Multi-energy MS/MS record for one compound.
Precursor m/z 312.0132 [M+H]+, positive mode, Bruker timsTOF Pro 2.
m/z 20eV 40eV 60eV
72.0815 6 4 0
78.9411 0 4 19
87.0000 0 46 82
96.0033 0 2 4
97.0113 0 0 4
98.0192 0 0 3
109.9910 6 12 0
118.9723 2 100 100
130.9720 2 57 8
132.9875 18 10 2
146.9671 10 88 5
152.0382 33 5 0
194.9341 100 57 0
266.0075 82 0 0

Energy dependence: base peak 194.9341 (C5H4ClO2S2+) at low CE -> 118.9723 (C4H4ClS+) at high CE.
Which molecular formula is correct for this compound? C10H14ClNO4S2. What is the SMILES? CCCN(CC(=O)O)S(=O)(=O)c1cc(C)c(Cl)s1. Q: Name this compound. 2-(N-propyl-5-chloro-4-methylthiophene-2-sulfonamido)acetic acid.
